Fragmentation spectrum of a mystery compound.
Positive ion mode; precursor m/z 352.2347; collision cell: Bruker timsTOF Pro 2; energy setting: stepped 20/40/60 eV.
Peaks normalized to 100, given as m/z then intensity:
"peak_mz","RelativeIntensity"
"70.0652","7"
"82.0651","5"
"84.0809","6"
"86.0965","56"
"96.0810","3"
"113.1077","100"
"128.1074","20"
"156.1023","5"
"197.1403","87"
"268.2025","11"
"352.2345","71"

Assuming [M+H]+, subtracting the adduct gives 352.2347 - 1.0073 = 351.2274 Da for the neutral.
16 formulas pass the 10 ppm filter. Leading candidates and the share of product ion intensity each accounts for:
C17H29N5O3 +1.1 ppm, 100%
C14H30FN5O4 -2.2 ppm, 100%
C11H30N9O2P +4.0 ppm, 100%
C15H28F3N5O +8.1 ppm, 100%
C12H27F2N9O -9.2 ppm, 100%
Coverage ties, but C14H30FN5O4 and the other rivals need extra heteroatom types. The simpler C17H29N5O3 is right (+1.1 ppm; RDBE 6).
Taking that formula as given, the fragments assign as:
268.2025 C14H26N3O2+, loss of C3H4N2O
197.1403 C9H17N4O+, loss of C8H13NO2
128.1074 C7H14NO+, loss of C10H16N4O2
113.1077 C6H13N2+, loss of C11H17N3O3
86.0965 C5H12N+, loss of C12H18N4O3; leucine/isoleucine immonium
84.0809 C5H10N+, loss of C12H20N4O3
70.0652 C4H8N+, loss of C13H22N4O3
Matched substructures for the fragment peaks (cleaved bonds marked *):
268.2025 *CN1CCCN(C(=O)C(CC(C)C)NC(C)=O)CC1
197.1403 *N1CCCN(Cc2noc(C)n2)CC1
128.1074 *C(CC(C)C)NC(C)=O
113.1077 *CN1CCCN(*)CC1
Structure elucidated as CC(=O)NC(CC(C)C)C(=O)N1CCCN(Cc2noc(C)n2)CC1; its formula is C17H29N5O3.
